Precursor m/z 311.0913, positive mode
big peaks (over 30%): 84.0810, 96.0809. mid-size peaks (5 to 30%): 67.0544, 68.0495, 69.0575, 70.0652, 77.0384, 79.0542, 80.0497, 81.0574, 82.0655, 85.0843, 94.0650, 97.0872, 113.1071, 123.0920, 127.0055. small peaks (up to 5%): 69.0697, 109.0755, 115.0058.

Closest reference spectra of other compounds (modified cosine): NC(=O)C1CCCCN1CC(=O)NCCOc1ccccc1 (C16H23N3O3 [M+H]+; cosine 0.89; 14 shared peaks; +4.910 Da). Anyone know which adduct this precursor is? [M+H]+. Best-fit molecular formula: C13H15ClN4O3. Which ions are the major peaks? 123.0920 C7H11N2+, 96.0809 C6H10N+, 94.0650 C6H8N+, 84.0810 C5H10N+, 81.0574 C5H7N+, 70.0652 C4H8N+, 69.0575 C4H7N+, 68.0495 C4H6N+. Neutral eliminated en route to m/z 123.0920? C6H5ClN2O3. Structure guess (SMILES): c1(-c2noc(CN3CCCCC(N)C3=O)n2)ccc(Cl)o1. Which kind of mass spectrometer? Bruker timsTOF Pro 2. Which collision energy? 60 eV. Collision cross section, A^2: 176.0.
